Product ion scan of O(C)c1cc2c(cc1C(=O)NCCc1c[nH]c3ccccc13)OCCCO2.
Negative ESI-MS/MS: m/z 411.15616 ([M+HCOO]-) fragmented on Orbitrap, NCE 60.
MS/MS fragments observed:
41.99801 34 CNO-
44.99766 100
102.03426 5 C7H4N-
194.04497 2 C9H8NO4-
202.08653 3 C12H12NO2-
309.08725 4 C17H13N2O4-
